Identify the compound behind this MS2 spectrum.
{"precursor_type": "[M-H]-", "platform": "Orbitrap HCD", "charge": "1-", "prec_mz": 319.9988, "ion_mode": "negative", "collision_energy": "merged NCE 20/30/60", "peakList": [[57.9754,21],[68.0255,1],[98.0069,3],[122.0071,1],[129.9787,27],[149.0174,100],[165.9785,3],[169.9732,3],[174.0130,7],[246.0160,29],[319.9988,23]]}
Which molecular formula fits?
C13H11N3OS3
Proposed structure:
Cc1csc(SCC(=O)Nc2nc3ccccc3s2)n1
